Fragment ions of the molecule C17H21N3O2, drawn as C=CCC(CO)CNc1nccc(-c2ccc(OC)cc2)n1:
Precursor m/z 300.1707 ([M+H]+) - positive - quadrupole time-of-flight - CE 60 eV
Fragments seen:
133.0655 (443), 142.0533 (300), 159.0802 (999), 171.0802 (412), 183.0801 (697), 185.0717 (557), 211.0749 (353)
